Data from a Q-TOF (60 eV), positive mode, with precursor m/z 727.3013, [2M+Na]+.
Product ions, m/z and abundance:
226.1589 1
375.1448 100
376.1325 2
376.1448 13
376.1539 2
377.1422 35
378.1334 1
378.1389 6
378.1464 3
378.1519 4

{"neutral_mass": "352.1554", "formula": "C18H25ClN2O3", "precursor_ion": "C36H50Cl2N4NaO6+", "smiles": "C(CC(=O)N1CCN(C2CCCC2O)CC1)Oc1ccccc1Cl"}
